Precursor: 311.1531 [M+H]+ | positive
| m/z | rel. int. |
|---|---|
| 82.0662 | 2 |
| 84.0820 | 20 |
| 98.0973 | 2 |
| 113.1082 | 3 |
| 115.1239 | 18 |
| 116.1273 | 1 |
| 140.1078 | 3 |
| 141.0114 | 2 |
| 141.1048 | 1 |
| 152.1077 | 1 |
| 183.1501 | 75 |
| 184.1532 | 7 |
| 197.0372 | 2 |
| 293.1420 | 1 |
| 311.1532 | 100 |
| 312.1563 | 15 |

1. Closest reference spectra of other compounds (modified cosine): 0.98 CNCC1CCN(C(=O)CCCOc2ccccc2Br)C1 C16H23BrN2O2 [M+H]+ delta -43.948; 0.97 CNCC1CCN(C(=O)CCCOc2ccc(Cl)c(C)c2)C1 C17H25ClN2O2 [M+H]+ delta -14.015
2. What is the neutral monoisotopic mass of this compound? 310.1448
3. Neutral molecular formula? C16H23ClN2O2
4. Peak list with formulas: 183.1501 C10H19N2O+, 115.1239 C6H15N2+, 113.1082 C6H13N2+, 84.0820 C5H10N+
5. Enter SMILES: CNCC1CCN(C(=O)CCCOc2ccccc2Cl)C1
6. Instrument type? Bruker timsTOF Pro 2
7. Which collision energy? stepped 20/40/60 eV
8. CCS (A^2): 163.6
